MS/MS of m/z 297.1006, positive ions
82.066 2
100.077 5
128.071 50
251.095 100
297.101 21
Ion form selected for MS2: [M+H]+
Q: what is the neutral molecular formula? C14H17ClN2O3
Write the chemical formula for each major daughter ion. 251.095 C13H16ClN2O+; 128.071 C6H10NO2+; 100.077 C5H10NO+
Structure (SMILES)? O=C(CN1CCCC1C(=O)O)NCc1cccc(Cl)c1
Common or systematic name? (2R)-1-({[(3-chlorophenyl)methyl]carbamoyl}methyl)pyrrolidine-2-carboxylic acid
Instrument: Bruker timsTOF Pro 2
Energy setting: 20 eV
Collision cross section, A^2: 173.7
